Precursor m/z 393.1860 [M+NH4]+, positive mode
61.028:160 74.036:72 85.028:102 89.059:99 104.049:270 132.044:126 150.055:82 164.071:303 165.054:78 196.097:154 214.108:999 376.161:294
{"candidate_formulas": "C10H26FN7O3S2 (-0.2 ppm), C16H25NO9 (-2.0 ppm), C12H30ClN5O2S2 (-2.1 ppm), C13H25F3N3O4P (-3.5 ppm); 39 CHNOPSFCl formulas within 5 ppm", "formula": "C16H25NO9", "rdbe": "5", "class": "Organooxygen compounds", "np_class": "Amino acids and Peptides; Amino acid glycosides; Cyanogenic glycosides", "smiles": "COC1CC(OC2OC(CO)C(O)C(O)C2O)C(=CC#N)C(O)C1OC", "name": "Simmondsin", "main_genus": "Simmondsia", "instrument": "Orbitrap ID-X", "collision_energy": "stepped or merged NCE 15/20/60"}
